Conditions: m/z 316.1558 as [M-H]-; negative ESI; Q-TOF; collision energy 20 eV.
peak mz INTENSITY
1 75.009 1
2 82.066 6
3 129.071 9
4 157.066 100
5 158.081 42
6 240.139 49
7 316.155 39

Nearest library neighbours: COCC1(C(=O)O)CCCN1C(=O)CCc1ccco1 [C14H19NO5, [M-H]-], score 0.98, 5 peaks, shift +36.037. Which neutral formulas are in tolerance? C18H23NO4 (+1.2 ppm), C12H25F2NO6 (-6.0 ppm), C8H25Cl2N9 (+6.6 ppm); 26 CHNOPSFCl formulas within 10 ppm. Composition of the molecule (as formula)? C18H23NO4. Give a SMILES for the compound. C1CN(C(=O)CCC=Cc2ccccc2)C(COC)(C(=O)O)C1. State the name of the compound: 2-(methoxymethyl)-1-(5-phenylpent-4-enoyl)pyrrolidine-2-carboxylic acid.
